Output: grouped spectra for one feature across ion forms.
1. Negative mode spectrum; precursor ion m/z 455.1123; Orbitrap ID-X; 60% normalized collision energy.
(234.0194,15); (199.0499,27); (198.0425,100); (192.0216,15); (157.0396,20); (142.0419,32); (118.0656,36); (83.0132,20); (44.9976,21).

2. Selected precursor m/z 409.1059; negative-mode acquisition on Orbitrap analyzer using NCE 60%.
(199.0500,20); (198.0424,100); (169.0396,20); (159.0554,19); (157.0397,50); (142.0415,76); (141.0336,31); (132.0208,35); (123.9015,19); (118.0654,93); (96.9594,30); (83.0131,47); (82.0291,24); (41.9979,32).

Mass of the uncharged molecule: 410.1141 from 455.1123 as [M+HCOO]-; 410.1132 from 409.1059 as [M-H]-.
{"formula": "C21H19ClN4O3", "fragments": "from the [M+HCOO]- precursor, 192.0216 C10H7ClNO-; 118.0656 C8H8N-", "smiles": "CC(=O)Nc1cccc(C(C)=NNC(=O)c2c(-c3ccccc3Cl)noc2C)c1"}
